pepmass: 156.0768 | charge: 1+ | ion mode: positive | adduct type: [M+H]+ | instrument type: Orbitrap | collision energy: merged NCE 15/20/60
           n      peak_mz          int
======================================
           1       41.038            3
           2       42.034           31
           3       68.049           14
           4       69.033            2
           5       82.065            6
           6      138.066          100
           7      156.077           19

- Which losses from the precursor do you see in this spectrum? H2O (water) to 138.066
- Chemical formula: C6H9N3O2
- Please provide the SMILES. Cn1cc(CCC(=O)O)nn1
